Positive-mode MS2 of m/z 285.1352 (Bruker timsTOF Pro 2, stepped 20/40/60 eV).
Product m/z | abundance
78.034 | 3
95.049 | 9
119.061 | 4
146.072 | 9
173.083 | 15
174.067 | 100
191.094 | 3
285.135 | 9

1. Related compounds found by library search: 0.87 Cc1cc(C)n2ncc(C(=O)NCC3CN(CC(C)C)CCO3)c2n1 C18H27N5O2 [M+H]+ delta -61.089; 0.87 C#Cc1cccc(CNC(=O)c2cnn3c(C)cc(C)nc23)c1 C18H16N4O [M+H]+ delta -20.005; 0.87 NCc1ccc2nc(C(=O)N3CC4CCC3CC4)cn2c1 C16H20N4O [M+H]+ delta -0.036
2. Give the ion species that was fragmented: [M+H-H2O]+
3. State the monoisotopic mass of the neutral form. 302.1379
4. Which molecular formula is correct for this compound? C15H18N4O3
5. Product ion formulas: 174.067 C9H8N3O+, 173.083 C9H9N4+, 146.072 C8H8N3+
6. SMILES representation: Cc1cc(C)n2ncc(C(=O)NC3CCCC3C(=O)O)c2n1
